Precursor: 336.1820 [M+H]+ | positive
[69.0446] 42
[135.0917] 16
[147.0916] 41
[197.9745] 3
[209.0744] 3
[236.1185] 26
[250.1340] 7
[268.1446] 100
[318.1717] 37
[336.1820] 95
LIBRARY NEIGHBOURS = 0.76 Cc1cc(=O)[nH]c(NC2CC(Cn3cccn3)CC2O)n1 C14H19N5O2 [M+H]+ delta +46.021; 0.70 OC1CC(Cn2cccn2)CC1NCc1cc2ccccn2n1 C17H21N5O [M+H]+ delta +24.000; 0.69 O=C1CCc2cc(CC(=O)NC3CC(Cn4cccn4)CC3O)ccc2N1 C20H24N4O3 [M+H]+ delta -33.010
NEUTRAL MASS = 335.1746
FORMULA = C19H21N5O
PRECURSOR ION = C19H22N5O+
GROUPS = alcohol, benzene ring, piperidine, imidazole
SMILES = OC(c1ncc[nH]1)C1CCN(c2cnc(-c3ccccc3)cn2)CC1
INSTRUMENT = Orbitrap ID-X
COLLISION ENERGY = NCE 20%
